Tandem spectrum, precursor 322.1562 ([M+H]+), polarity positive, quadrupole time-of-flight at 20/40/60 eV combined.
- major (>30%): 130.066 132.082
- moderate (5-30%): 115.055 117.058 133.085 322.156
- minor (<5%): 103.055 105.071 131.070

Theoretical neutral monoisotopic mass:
321.1477
Assigned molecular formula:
C19H19N3O2
What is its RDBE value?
12
Which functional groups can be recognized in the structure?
amide, lactam, secondary amine, benzene ring
Give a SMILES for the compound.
O=C1CCc2ccc(NC(=O)C3Cc4ccccc4CN3)cc2N1
